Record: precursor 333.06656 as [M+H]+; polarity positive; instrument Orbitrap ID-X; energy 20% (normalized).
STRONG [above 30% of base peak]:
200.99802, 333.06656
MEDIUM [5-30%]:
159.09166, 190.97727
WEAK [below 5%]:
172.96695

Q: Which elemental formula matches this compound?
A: C16H14Cl2N4
Q: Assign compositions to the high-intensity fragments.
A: 200.99802 C8H7Cl2N2+; 172.96695 C6H3Cl2N2+; 159.09166 C10H11N2+
Q: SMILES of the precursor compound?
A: Cc1nc2ccccc2n1C1CN(c2ncc(Cl)cc2Cl)C1
